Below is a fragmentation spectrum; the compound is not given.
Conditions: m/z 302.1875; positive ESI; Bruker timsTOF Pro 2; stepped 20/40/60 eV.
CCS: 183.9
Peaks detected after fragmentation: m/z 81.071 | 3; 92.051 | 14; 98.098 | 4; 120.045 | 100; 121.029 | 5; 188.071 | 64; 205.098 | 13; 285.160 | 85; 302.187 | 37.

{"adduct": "[M+H]+", "formula": "C17H23N3O2", "smiles": "NC1CCCCC1NC(=O)c1ccc(NC(=O)C2CC2)cc1"}
